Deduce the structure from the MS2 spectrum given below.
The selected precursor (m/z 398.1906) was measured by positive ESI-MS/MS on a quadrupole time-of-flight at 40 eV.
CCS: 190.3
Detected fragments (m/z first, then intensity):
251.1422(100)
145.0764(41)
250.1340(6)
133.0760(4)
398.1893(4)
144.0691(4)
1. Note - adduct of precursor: [M+H]+
2. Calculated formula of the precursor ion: C22H28N3O2S+
3. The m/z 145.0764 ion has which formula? C9H9N2+
4. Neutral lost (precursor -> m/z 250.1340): C6H12O2S
5. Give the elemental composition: C22H27N3O2S
6. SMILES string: Cc1ccn2c(CNc3cccc(CS(=O)(=O)C4CCCCC4)c3)cnc2c1
